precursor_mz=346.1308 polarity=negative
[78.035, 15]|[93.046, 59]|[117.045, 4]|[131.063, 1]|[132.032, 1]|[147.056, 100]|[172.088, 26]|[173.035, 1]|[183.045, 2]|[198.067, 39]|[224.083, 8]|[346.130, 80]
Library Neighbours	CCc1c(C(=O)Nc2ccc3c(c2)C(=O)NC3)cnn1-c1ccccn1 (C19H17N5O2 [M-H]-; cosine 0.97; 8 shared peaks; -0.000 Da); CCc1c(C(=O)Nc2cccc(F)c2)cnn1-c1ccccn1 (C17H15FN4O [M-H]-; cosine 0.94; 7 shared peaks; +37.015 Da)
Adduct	[M-H]-
Formula	C19H17N5O2
Precursor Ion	C19H16N5O2-
Smiles	CCc1c(C(=O)Nc2ccc3nc(C)oc3c2)cnn1-c1ccccn1
Instrument	Bruker timsTOF Pro 2
Collision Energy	20/40/60 eV combined
Ccs	191.1
